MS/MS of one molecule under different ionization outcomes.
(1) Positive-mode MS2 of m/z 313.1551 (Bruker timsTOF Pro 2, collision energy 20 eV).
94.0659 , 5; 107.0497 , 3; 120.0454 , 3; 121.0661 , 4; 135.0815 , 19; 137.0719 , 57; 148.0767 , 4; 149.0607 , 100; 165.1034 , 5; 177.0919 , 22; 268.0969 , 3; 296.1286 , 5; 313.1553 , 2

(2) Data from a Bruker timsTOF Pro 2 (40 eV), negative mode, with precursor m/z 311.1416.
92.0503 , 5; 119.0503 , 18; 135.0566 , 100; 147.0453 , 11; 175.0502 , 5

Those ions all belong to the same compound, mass 312.1478 from 313.1551 as [M+H]+; 312.1489 from 311.1416 as [M-H]-.
1. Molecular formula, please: C18H20N2O3
2. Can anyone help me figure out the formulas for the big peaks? from the [M-H]- precursor, 175.0502 C9H7N2O2-; 147.0453 C9H7O2-; 135.0566 C7H7N2O-; 119.0503 C8H7O-; 92.0503 C6H6N-
3. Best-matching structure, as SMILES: CCOc1ccccc1CCC(=O)Nc1cccc(C(N)=O)c1
